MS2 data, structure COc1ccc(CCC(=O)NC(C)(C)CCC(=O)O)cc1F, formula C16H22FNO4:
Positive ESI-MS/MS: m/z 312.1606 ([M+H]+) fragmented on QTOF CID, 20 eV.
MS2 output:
above 30% of base peak: 114.0919	139.0559	198.0932
5-30%: 97.0655	115.0761	132.1026	181.0668	312.1618
below 5%: 69.0709	153.0718
Ion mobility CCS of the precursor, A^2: 172.7
